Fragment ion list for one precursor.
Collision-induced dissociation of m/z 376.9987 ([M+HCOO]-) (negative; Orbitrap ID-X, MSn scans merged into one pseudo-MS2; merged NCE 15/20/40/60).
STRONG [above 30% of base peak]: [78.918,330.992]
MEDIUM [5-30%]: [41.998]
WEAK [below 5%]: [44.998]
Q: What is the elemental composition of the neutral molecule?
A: C11H13BrN2O5
Q: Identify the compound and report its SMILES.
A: O=c1[nH]c(=O)n(C2CC(O)C(CO)O2)cc1C=CBr
Q: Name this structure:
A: Brivudine
